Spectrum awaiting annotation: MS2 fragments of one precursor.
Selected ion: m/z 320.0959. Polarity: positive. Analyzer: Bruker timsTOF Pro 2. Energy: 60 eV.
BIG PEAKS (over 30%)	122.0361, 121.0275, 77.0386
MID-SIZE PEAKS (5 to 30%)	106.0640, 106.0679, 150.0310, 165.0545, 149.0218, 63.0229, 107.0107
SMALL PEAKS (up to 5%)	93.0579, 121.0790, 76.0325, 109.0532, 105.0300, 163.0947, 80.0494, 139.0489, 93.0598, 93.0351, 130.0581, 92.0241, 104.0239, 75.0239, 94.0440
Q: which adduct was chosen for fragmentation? [M+H]+
Monoisotopic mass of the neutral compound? 319.0878
Formula, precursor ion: C16H18NO4S+
What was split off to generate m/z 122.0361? C9H12NO2S
Anything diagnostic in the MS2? 77.0386 = phenyl
Which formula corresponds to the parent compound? C16H17NO4S
Compute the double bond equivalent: 9
Compound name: 3-[ethyl(phenyl)sulfamoyl]-4-methylbenzoic acid
SMILES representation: CCN(c1ccccc1)S(=O)(=O)c1cc(C(=O)O)ccc1C
